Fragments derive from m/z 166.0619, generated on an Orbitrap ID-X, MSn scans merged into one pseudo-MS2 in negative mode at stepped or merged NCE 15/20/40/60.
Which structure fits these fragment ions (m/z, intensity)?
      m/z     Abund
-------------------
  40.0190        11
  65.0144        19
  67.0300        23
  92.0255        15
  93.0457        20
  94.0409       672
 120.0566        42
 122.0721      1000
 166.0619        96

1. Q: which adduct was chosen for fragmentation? [M-H]-
2. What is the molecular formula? C7H9N3O2
3. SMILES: CCNc1cncc(C(=O)O)n1
